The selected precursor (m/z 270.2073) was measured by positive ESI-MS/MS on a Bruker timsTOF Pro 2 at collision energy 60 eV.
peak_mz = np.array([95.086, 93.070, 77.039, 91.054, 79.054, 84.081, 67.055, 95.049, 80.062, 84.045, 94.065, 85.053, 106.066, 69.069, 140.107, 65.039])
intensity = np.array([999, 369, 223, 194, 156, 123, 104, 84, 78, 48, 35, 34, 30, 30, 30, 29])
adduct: [M+H]+
neutral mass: 269.1991
precursor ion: C15H28NO3+
fragments: 95.086 C7H11+, 95.049 C6H7O+, 93.070 C7H9+, 91.054 C7H7+, 84.081 C5H10N+, 79.054 C6H7+, 77.039 C6H5+, 67.055 C5H7+
formula: C15H27NO3
rdbe: 3
smiles: CC(C)C1OCCC1C(=O)NC1CCC(CO)CC1
